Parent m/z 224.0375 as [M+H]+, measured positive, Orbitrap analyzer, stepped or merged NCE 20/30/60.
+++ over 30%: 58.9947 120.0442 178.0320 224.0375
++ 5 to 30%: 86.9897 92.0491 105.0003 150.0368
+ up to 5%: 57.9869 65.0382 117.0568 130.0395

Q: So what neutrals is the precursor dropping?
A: CH2O2 (formic acid (or H2O + CO)) to 178.0320
Q: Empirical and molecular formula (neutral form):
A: C10H9NO3S
Q: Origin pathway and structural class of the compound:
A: Alkaloids; Serine alkaloids; Thiazole alkaloids
Q: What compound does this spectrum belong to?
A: Dihydroaeruginoic acid
Q: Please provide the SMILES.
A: O=C(O)C1CSC(c2ccccc2O)=N1
Q: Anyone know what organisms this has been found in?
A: Zymoseptoria tritici, Septoria tritici
